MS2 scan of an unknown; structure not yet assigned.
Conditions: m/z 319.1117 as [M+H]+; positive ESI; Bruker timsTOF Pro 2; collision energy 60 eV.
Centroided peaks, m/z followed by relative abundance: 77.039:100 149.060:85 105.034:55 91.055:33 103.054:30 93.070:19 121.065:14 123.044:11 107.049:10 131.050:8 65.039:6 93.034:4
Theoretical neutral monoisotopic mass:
318.1038
Give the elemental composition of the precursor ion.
C16H19N2O3S+
Product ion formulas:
149.060 C9H9O2+, 105.034 C7H5O+, 77.039 C6H5+
Peak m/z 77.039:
C6H5+
Neutral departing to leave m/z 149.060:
C7H10N2OS
What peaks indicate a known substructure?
91.055 = benzyl/tropylium, 77.039 = phenyl
Elemental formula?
C16H18N2O3S
Ring/double-bond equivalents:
9
Moieties:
tertiary amine; benzene ring; morpholine; thiazole
Compound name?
4-[(2,3-dihydro-1,4-benzodioxin-5-yl)methyl]-2-(1,3-thiazol-2-yl)morpholine
Candidate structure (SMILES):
c1cc(CN2CCOC(c3nccs3)C2)c2c(c1)OCCO2
